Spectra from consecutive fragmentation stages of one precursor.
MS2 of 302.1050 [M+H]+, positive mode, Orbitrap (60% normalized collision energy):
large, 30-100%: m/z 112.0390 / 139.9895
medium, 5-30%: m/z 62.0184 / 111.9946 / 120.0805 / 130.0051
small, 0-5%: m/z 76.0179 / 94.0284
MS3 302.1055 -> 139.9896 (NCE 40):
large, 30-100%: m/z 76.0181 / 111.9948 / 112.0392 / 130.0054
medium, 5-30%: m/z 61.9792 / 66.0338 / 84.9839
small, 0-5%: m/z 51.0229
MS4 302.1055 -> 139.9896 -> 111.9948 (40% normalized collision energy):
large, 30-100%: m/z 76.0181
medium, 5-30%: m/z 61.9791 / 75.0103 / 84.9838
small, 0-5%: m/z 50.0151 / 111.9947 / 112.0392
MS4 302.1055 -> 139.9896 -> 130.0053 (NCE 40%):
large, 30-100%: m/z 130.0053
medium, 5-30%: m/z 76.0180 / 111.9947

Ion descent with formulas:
C16H17ClN3O+ -(C10H14N2)-> C6H3ClNO+ -(CO)-> C5H3ClN+
Question: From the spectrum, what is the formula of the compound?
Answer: C16H16ClN3O
Question: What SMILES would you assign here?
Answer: O=C(c1cccnc1Cl)N1CCN(c2ccccc2)CC1
Question: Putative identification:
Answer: 1-(2-CHLORONICOTINOYL)-4-PHENYLPIPERAZINE
